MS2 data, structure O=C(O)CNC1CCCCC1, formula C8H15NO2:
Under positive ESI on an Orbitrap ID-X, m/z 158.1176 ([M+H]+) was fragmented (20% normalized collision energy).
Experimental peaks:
above 30% of base peak: 76.0390 [C2H6NO2+], 83.0853 [C6H11+], 158.1176 [C8H16NO2+] | 5-30%: 55.0540 [C4H7+], 80.0244
